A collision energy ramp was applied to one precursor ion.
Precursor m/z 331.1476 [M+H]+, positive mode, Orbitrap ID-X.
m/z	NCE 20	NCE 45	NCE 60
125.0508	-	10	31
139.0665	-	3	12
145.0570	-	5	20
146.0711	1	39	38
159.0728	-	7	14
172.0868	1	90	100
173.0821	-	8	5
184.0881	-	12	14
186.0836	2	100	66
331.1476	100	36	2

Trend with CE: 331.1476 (C16H17F2N6+) dominant early, 172.0868 (C10H10N3+) dominant late.
1. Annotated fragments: 186.0836 C8H10F2N3+; 172.0868 C10H10N3+; 146.0711 C8H8N3+; 145.0570 C6H7F2N2+; 125.0508 C6H6FN2+
2. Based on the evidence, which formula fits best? C16H16F2N6
3. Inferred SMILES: Cc1nc(C(F)F)cc(N2CCN(c3ncccc3C#N)CC2)n1
